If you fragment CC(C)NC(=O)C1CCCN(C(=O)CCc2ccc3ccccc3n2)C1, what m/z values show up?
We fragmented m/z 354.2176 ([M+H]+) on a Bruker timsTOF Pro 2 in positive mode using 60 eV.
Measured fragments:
strong (>30%): 156.081 [C11H10N+] 128.050 [C9H6N+]
medium (5-30%): 184.076 [C12H10NO+] 142.066 [C10H8N+]
weak (<5%): 115.055
